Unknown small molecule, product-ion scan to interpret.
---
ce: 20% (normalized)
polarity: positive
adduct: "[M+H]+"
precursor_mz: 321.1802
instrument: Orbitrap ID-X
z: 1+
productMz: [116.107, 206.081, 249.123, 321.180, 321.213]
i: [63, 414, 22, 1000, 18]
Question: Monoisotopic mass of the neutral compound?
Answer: 320.1736
Question: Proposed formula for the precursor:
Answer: C17H25N2O4+
Question: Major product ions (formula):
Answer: 206.081 C11H12NO3+, 116.107 C6H14NO+
Question: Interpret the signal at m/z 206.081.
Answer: C11H12NO3+
Question: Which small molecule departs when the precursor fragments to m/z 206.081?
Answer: C6H13NO
Question: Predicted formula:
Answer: C17H24N2O4
Question: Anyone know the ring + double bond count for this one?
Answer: 7
Question: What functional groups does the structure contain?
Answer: amide; lactam; furan
Question: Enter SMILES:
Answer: CC1CCOCCN1C(=O)c1coc2c1C(=O)NCC(C)(C)C2
